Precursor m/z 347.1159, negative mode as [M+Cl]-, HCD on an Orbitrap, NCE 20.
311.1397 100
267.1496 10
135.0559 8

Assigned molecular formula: C18H20N2O3
Name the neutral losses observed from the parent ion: ClH (hydrogen chloride) to 311.1397
Please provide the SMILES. Cc1ncc(C(=O)O)cc1C(=O)NCc1ccc(C(C)C)cc1
